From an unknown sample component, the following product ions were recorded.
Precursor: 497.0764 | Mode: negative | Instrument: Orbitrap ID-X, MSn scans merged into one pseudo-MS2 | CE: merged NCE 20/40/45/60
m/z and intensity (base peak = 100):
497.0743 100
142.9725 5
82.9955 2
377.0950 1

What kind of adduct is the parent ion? [M-H]-. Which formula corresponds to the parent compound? C25H23ClN2O3S2. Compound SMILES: O=C1NC(c2ccc(N3CCOCC3)cc2)(c2ccsc2)CC(O)=C1Sc1ccccc1Cl. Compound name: GNE-140.
